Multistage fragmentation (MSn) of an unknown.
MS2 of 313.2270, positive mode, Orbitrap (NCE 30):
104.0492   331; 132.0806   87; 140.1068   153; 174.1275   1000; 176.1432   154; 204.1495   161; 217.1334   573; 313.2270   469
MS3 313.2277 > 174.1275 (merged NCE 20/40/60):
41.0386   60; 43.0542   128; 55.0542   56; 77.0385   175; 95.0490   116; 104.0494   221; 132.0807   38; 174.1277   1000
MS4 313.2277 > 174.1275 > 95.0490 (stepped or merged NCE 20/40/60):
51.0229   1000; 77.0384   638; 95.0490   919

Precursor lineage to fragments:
C20H29N2O+ -(C8H13NO)-> C12H16N+
Adduct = [M+H]+
Formula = C20H28N2O
Smiles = CCCCCC(=NNC(=O)C1C2CCCCC21)c1ccccc1
